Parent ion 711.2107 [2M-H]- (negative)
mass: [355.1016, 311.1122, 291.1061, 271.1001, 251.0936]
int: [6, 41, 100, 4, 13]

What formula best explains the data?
C15H15F3N4O3
Which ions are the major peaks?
271.1001 C14H12FN4O-
In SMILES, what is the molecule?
Cc1cc2ncc(C(=O)N3CCC(C(=O)O)(C(F)(F)F)C3)c(C)n2n1
Which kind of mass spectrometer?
Bruker timsTOF Pro 2
Collision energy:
40 eV
CCS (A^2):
244.8
